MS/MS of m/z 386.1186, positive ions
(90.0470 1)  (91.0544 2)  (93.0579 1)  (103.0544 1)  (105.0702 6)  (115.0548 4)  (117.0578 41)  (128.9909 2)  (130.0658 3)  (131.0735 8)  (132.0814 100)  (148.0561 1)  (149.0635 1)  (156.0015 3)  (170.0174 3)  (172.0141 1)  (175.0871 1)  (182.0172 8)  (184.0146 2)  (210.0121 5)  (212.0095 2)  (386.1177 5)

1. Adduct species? [M+H]+
2. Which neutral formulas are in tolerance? C11H23F4N3O3S2 (-1.0 ppm), C19H17ClFN5O (+2.0 ppm), C19H25ClFNS2 (+3.2 ppm); 134 CHNOPSFCl formulas within 10 ppm
3. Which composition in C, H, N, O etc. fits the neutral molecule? C19H17ClFN5O
4. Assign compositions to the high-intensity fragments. 115.0548 C9H7+; 105.0702 C8H9+
5. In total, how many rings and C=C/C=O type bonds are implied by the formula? 13
6. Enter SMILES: Cc1c(C(=O)NCc2ccc3c(c2)CNC3)nnn1-c1ccc(Cl)cc1F
7. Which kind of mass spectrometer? Bruker timsTOF Pro 2
8. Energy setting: stepped 20/40/60 eV
9. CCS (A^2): 212.2
